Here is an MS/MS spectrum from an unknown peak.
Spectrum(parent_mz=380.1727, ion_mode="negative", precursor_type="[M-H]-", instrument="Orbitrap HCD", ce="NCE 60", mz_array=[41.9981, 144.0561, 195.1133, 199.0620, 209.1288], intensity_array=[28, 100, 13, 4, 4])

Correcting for [M-H]-, the parent compound comes out at 380.1727 + 1.0073 = 381.1800 Da.
Mass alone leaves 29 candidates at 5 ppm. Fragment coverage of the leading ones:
C20H23N5O3 -0.3 ppm, 100%
C12H27N7O5S +1.4 ppm, 100%
C15H24ClN9O +1.9 ppm, 100%
C14H24N9O2P +2.4 ppm, 100%
C17H24FN5O4 -3.3 ppm, 100%
Coverage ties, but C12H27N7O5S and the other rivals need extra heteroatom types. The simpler C20H23N5O3 is right (-0.3 ppm; RDBE 12).
Major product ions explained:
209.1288 C11H17N2O2-, loss of C9H5N3O
199.0620 C10H7N4O-, loss of C10H15NO2
195.1133 C10H15N2O2-, loss of C10H7N3O
144.0561 C8H6N3-, loss of C12H16N2O3
41.9981 CNO-, loss of C19H22N4O2; cyanate
Cleaved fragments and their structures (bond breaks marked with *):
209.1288 *CN1C(=O)NC2(CC(C)CC(C)C2)C1=O
199.0620 *N(*)CC(=O)Nc1ccc2nccnc2c1
195.1133 *N1C(=O)NC2(CC(C)CC(C)C2)C1=O
144.0561 *Nc1ccc2nccnc2c1
With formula C20H23N5O3, the structure that explains the spectrum is CC1CC(C)CC2(C1)NC(=O)N(CC(=O)Nc1ccc3nccnc3c1)C2=O.
